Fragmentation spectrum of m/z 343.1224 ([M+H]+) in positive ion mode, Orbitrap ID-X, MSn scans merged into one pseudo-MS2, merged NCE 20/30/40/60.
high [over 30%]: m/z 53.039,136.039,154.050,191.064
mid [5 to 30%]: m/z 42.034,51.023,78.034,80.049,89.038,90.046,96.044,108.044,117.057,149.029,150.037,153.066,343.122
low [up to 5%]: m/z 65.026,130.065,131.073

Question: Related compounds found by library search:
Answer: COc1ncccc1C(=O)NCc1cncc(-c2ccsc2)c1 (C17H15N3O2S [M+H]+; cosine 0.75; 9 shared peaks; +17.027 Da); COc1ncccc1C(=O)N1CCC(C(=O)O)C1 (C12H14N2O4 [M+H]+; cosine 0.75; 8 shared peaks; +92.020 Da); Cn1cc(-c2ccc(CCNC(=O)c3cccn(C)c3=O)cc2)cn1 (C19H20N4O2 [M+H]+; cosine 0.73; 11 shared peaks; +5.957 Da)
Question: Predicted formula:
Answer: C17H18N4O2S
Question: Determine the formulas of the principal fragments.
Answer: 191.064 C10H11N2S+, 136.039 C7H6NO2+, 108.044 C6H6NO+
Question: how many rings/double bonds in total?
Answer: 11
Question: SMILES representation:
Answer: C(Cc1ccc(-c2cnn(C)c2)s1)NC(=O)c1cccn(C)c1=O
Question: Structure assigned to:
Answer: 1-methyl-N-{2-[5-(1-methyl-1H-pyrazol-4-yl)thiophen-2-yl]ethyl}-2-oxo-1,2-dihydropyridine-3-carboxamide
